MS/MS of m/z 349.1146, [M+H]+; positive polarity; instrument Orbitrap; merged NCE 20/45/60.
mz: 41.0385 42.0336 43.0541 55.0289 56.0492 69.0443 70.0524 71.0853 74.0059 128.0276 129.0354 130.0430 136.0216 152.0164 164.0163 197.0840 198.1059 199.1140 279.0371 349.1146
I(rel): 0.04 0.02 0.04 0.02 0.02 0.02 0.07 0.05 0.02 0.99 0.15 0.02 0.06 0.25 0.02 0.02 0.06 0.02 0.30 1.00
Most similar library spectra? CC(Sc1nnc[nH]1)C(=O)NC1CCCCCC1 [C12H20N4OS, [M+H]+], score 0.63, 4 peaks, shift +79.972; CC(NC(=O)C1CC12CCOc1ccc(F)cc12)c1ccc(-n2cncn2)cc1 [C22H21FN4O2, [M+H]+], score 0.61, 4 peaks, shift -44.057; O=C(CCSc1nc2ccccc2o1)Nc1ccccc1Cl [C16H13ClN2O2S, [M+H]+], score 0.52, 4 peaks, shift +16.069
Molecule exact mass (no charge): 348.1079
Neutral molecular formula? C16H20N4OS2
Identify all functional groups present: thioether, benzene ring, thiazole
What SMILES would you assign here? CC(C)CCSc1nnc(Cn2c(=O)sc3ccccc32)n1C
